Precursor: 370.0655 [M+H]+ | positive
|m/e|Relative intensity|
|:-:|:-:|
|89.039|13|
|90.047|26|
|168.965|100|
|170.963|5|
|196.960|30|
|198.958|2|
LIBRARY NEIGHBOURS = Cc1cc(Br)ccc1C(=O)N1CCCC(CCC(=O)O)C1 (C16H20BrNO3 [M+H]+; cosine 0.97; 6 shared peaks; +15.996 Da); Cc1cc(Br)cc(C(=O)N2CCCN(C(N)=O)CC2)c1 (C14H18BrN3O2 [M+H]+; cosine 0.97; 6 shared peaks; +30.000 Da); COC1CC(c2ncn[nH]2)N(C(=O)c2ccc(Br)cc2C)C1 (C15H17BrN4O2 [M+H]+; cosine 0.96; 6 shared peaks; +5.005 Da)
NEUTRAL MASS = 369.0576
FORMULA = C16H20BrNO4
FRAGMENTS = 196.960 C8H6BrO+, 168.965 C7H6Br+, 90.047 C7H6+, 89.039 C7H5+
RDBE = 7
SMILES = O1CCC(N(CCC(=O)O)C(=O)c2cccc(Br)c2C)CC1
NAME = 3-[1-(3-bromo-2-methylphenyl)-N-(oxan-4-yl)formamido]propanoic acid
INSTRUMENT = Bruker timsTOF Pro 2
COLLISION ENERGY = 60 eV
CCS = 174.1
